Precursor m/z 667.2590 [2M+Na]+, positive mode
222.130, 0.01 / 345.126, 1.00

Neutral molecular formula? C16H22N2O3S
Best-matching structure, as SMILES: O=C(C1CSc2ccccc2O1)N1CCN(CC(C)O)CC1
Instrument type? Bruker timsTOF Pro 2
Energy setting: 20 eV
Collision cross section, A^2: 259.3
